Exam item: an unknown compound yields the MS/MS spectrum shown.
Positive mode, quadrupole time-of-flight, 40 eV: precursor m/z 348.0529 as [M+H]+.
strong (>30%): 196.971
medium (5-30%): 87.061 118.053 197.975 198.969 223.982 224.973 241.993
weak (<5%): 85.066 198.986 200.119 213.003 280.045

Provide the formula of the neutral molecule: C13H16BrF2N3O
Substructure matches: amide; pyrimidine; aryl bromide
Elucidated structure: n1cc(Br)c(C(=O)NC(C)(C)C(C)(F)F)nc1C1CC1
